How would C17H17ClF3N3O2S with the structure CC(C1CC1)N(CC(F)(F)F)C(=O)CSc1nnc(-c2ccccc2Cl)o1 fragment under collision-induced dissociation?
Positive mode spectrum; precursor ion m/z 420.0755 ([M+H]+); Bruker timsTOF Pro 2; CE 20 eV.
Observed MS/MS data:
high (over 30%): m/z 352.0135 420.0763
mid (5 to 30%): m/z 69.0701 179.0011 193.0166
low (up to 5%): m/z 252.9842
